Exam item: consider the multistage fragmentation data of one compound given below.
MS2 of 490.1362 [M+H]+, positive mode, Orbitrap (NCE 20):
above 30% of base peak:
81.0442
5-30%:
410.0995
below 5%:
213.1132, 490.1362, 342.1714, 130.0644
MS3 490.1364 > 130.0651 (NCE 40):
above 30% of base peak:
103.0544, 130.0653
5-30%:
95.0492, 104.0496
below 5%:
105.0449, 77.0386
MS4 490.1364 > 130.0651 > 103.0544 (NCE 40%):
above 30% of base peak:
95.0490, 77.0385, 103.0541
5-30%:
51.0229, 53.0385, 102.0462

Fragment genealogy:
C25H24N5O2S2+ -(C16H16N4O2S2)-> C9H8N+ -(CHN)-> C8H7+
FORMULA	C25H23N5O2S2
CLASS	Organoheterocyclic compounds > Benzodiazepines > 1,4-benzodiazepines
SMILES	c1cccc(CC2CN(Cc3cnc[nH]3)c3ccc(C#N)cc3CN2S(=O)(=O)c2cccs2)c1
